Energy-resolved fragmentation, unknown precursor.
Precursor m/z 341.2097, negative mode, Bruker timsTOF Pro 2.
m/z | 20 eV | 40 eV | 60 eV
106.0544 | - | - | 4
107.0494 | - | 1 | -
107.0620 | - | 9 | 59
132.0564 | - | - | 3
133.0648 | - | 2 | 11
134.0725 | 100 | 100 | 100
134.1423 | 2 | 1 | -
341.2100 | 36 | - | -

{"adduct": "[M-H]-", "formula": "C18H26N6O", "smiles": "Cc1nn(C(C)(C)C)cc1C(C)NC(=O)Nc1cnc(C2CC2)nc1"}
